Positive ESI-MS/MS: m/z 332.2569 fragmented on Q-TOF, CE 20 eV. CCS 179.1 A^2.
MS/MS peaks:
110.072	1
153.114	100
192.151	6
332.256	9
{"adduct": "[M+H]+", "formula": "C17H29N7", "fragments": "192.151 C11H18N3+; 153.114 C7H13N4+", "smiles": "CCc1nc(CN(C)CC2CCCN(C)C2c2cnn(C)c2)n[nH]1"}
